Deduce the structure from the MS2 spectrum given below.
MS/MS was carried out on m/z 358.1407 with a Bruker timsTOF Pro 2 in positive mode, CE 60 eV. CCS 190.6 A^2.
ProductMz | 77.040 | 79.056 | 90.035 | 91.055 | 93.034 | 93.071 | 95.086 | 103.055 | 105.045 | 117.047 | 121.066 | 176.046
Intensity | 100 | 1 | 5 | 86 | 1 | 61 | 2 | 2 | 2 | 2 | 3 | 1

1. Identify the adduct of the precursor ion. [M+H]+
2. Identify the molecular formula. C18H19N3O5
3. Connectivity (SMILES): C1CCC12CC(C(=O)Nc1cccc(-c3noc(=O)[nH]3)c1)(C(=O)OC)C2
